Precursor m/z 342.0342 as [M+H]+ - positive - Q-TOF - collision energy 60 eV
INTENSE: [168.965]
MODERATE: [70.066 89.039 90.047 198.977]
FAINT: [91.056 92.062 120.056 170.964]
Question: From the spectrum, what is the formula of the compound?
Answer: C14H16BrNO4
Question: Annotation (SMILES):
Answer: COc1ccc(Br)cc1CC(=O)N1CCCC1C(=O)O
